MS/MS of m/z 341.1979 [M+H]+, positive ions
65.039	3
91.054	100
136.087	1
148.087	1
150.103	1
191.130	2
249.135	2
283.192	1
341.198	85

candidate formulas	C10H26FN8O2P (+1.7 ppm), C19H24N4O2 (+2.1 ppm), C9H22F2N10O2 (+3.2 ppm); 39 CHNOPSFCl formulas within 10 ppm
formula	C19H24N4O2
smiles	Cc1ccc(N2CCCN(C(=O)COCc3ccccc3)CC2)nn1
instrument	Bruker timsTOF Pro 2
collision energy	stepped 20/40/60 eV
ccs	170.8
